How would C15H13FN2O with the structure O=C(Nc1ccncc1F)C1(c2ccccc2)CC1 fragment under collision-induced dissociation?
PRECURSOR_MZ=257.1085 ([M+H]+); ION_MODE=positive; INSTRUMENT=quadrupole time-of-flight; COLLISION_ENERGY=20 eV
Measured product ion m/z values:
114.035[0.11]
115.055[0.04] (C9H7+)
117.070[0.68] (C9H9+)
125.051[0.05] (C6H6FN2+)
145.066[0.10] (C10H9O+)
229.114[0.03] (C14H14FN2+)
257.110[1.00] (C15H14FN2O+)
CCS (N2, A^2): 159.4
